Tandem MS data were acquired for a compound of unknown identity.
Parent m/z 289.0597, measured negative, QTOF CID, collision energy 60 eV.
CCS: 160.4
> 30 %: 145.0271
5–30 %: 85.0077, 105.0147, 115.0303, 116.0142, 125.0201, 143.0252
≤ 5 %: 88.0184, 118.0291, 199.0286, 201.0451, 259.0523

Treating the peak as [M-H]- leaves a neutral of 289.0597 + 1.0073 = 290.0670 Da.
Within 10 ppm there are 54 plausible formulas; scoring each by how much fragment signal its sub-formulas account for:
C15H9F3N2O +1.0 ppm, 85%
C10H7FN8O2 -2.1 ppm, 85%
C12H10F4N2O2 -3.0 ppm, 85%
C15H9F3N2O and C10H7FN8O2 tie on the fragments. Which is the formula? C15H9F3N2O (+1.0 ppm, RDBE 11).
Key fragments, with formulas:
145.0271 C7H4F3-, loss of C8H4N2O
143.0252 C8H3N2O-, loss of C7H5F3
125.0201 C7H3F2-, loss of C8H5FN2O
118.0291 C7H4NO-, loss of C8H4F3N
116.0142 C7H2NO-, loss of C8H6F3N
115.0303 C7H3N2-, loss of C8H5F3O
105.0147 C7H2F-, loss of C8H6F2N2O
85.0077 C7H-, loss of C8H7F3N2O
The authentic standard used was N-(3-cyanophenyl)-4-(trifluoromethyl)benzamide, C15H9F3N2O, SMILES N#Cc1cccc(NC(=O)c2ccc(C(F)(F)F)cc2)c1.
Heads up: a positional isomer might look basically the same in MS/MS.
